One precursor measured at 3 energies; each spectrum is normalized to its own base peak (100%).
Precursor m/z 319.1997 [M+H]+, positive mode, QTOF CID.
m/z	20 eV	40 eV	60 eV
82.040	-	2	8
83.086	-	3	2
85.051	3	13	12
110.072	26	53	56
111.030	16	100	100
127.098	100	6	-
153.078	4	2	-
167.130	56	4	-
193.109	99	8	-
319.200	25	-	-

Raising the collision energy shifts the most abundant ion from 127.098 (C5H11N4+) to 111.030 (C3H3N4O+).
FRAGMENTS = 193.109 C9H13N4O+; 167.130 C8H15N4+; 127.098 C5H11N4+; 111.030 C3H3N4O+; 110.072 C5H8N3+; 85.051 C2H5N4+
FORMULA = C14H22N8O
SMILES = O=C(NCCCc1nc[nH]n1)Nc1ncn(C2CCCCC2)n1
NAME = 1-(1-cyclohexyl-1H-1,2,4-triazol-3-yl)-3-[3-(1H-1,2,4-triazol-3-yl)propyl]urea
